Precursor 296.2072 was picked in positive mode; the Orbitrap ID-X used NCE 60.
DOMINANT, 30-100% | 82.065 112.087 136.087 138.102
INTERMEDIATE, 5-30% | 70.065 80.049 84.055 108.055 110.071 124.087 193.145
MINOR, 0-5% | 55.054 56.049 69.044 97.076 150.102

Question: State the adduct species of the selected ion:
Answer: [M+H]+
Question: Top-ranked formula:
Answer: C14H25N5O2
Question: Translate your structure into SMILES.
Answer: CCn1ccnc1N1CCN(CC(=O)NCCOC)CC1
